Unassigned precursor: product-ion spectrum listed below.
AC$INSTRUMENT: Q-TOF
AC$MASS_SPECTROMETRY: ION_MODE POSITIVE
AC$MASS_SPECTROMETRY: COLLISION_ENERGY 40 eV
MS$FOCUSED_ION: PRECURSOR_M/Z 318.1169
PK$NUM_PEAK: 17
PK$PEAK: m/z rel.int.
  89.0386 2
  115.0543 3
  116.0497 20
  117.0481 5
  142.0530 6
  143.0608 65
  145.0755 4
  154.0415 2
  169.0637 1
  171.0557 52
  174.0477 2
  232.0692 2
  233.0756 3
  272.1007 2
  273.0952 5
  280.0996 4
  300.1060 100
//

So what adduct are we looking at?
[M+H]+
Assigned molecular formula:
C15H13F2N5O
Structure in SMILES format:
O=C(Nc1ccn(CC(F)F)n1)c1cccc(-n2cccn2)c1
